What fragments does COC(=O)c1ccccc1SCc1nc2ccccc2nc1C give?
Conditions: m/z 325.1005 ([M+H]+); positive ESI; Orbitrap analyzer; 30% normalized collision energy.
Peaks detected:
```
157.076 100
293.075 99
175.087 47
158.084 27
292.067 5
265.079 4
325.101 3
264.071 3
307.091 2
```
